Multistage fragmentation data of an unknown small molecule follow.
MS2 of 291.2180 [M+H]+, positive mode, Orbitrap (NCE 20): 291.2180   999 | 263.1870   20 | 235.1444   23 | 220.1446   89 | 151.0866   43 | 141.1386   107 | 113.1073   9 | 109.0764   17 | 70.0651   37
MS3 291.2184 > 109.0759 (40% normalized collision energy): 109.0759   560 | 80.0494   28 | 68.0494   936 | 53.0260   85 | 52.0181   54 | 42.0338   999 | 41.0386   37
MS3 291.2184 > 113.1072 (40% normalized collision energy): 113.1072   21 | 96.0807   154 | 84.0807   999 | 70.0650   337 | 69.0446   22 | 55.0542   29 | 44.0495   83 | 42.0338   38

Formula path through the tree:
C16H27N4O+ -(C10H18N2O)-> C6H9N2+
C16H27N4O+ -(C10H14N2O)-> C6H13N2+
FORMULA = C16H26N4O
SMILES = Cc1n[nH]c(C)c1CCC(=O)N1CCC(N2CCCC2)C1
